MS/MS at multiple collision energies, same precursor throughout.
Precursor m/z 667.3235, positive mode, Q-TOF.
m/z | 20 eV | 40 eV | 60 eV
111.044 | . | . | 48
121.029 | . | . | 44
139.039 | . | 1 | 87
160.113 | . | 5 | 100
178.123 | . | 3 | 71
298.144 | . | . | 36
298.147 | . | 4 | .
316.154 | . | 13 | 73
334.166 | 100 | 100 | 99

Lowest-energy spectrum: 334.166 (C18H24NO5+) on top. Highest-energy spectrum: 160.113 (C11H14N+) on top.
1. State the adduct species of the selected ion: [2M+H]+
2. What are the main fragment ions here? 334.166 C18H24NO5+; 316.154 C18H22NO4+; 298.144 C18H20NO3+; 178.123 C11H16NO+; 160.113 C11H14N+; 139.039 C7H7O3+; 121.029 C7H5O2+; 111.044 C6H7O2+
3. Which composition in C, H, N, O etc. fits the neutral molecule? C18H23NO5
4. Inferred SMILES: O=C(C1=CC(O)C(O)C(O)C1)N1CCC(CO)(c2ccccc2)C1
